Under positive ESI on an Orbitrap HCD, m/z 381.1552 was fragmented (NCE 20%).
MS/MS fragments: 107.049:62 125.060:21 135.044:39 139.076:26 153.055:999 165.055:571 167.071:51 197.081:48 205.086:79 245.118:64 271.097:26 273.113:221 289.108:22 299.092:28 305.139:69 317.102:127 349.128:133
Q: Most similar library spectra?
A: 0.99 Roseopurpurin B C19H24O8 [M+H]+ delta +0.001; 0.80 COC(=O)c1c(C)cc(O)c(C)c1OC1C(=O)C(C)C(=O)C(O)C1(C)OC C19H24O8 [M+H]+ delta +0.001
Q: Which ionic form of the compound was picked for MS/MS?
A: [M+H]+
Q: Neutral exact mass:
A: 380.1471
Q: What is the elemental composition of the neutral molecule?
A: C19H24O8
Q: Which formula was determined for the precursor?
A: C19H25O8+
Q: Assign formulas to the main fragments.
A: 349.128 C18H21O7+, 317.102 C17H17O6+, 305.139 C17H21O5+, 273.113 C16H17O4+, 245.118 C15H17O3+, 205.086 C12H13O3+, 165.055 C9H9O3+, 153.055 C8H9O3+
Q: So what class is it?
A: Benzoic acids and derivatives
Q: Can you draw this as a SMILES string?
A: COC(=O)c1c(C)cc(OC2=C(C)C(=O)C(O)C(C)(OC)C2O)c(C)c1O
